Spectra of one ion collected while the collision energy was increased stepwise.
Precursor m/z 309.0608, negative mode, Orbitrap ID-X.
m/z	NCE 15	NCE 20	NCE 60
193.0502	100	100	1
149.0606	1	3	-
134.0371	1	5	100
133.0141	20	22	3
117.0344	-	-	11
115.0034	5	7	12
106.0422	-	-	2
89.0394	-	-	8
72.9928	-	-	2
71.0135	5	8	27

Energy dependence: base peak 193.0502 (C10H9O4-) at low CE -> 134.0371 (C8H6O2-) at high CE.
1. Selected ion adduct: [M-H]-
2. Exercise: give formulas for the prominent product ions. 193.0502 C10H9O4-; 134.0371 C8H6O2-; 133.0141 C4H5O5-; 117.0344 C8H5O-; 115.0034 C4H3O4-; 71.0135 C3H3O2-
3. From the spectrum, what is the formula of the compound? C14H14O8
4. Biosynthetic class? Shikimates and Phenylpropanoids; Phenylpropanoids (C6-C3)
5. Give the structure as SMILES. COc1cc(C=CC(=O)OC(CC(=O)O)C(=O)O)ccc1O
6. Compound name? feruloyl malate
